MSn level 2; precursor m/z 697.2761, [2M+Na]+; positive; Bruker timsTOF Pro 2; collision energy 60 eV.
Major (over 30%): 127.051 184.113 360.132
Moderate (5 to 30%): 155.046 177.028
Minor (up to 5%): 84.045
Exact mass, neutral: 337.1426
State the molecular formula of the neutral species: C19H19N3O3
Write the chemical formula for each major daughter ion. 360.132 C19H19N3NaO3+, 184.113 C13H14N+, 177.028 C6H6N2NaO3+, 155.046 C9H8NaO+, 127.051 C5H7N2O2+
Structure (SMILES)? CN(C(=O)CN1CCC(=O)NC1=O)c1ccccc1-c1ccccc1
